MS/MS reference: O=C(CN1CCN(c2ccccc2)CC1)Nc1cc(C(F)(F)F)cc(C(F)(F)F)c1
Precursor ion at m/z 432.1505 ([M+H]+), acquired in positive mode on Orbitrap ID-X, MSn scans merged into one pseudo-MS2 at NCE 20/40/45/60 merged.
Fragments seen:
{42.0338, 28%} / {51.0229, 30%} / {70.0649, 82%} / {77.0384, 44%} / {95.0490, 26%} / {104.0493, 68%} / {105.0446, 10%} / {120.0806, 34%} / {132.0806, 48%} / {160.0993, 42%} / {175.1229, 100%} / {432.1501, 32%}
